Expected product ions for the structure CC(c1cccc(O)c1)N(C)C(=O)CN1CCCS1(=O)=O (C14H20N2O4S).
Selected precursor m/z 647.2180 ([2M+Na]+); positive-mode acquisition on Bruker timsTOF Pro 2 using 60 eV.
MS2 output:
(121.0649 20) <C8H9O+>;(193.0655 40);(243.1109 141) <C12H16N2NaO2+>;(335.1036 1000) <C14H20N2NaO4S+>.
CCS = 235.3
